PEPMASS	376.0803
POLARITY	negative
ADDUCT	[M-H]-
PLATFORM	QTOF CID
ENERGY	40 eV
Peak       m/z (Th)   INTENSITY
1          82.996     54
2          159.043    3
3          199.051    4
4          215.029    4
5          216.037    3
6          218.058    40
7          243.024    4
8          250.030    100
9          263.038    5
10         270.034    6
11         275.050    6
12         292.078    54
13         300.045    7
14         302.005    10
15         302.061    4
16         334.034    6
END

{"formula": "C17H19N3O3S2", "smiles": "CCCSc1nc2c(c(=O)[nH]1)C(c1cccs1)C(C(=O)OC)=C(C)N2", "name": "methyl 7-methyl-4-oxo-2-(propylsulfanyl)-5-(thiophen-2-yl)-3H,4H,5H,8H-pyrido[2,3-d]pyrimidine-6-carboxylate"}
